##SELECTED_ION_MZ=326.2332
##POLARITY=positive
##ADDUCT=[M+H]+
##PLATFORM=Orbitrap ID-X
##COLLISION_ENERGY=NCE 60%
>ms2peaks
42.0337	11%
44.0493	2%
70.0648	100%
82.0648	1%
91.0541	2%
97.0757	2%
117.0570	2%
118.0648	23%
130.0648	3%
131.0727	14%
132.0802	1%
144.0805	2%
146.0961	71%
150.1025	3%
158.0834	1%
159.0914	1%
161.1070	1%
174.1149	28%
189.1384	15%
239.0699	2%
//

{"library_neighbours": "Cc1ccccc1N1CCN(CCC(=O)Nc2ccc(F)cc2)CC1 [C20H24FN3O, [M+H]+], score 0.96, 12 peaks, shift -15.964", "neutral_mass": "325.2266", "formula": "C19H27N5", "smiles": "Cc1ccccc1N1CCN(CCc2nnc3n2CCCC3)CC1", "name": "Dapiprazole"}
